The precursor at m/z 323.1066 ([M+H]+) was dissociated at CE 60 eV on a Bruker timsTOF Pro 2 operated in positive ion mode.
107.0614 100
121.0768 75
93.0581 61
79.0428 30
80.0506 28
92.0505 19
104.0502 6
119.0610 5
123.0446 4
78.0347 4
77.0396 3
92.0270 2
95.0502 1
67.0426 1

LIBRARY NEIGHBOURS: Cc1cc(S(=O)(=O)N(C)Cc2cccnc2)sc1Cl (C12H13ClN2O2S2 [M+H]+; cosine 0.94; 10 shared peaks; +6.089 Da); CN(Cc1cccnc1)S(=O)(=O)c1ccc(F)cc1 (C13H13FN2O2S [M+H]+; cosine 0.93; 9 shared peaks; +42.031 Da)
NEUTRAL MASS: 322.0987
FORMULA: C15H18N2O4S
FRAGMENTS: 121.0768 C7H9N2+; 107.0614 C6H7N2+; 93.0581 C6H7N+; 80.0506 C5H6N+; 79.0428 C5H5N+
DIAGNOSTIC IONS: 77.0396 = phenyl
SMILES: c1(CN(C)S(=O)(=O)c2cc(OC)ccc2OC)cccnc1
NAME: 2,5-dimethoxy-N-methyl-N-[(pyridin-3-yl)methyl]benzene-1-sulfonamide
